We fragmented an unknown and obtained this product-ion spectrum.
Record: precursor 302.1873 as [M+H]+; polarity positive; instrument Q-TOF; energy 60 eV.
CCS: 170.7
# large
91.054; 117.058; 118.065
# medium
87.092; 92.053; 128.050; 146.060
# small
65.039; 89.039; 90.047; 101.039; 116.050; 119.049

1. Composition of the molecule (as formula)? C17H23N3O2
2. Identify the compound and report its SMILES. CC(C)C(=O)N1CCN(C(=O)C2CC2c2cccnc2)CC1
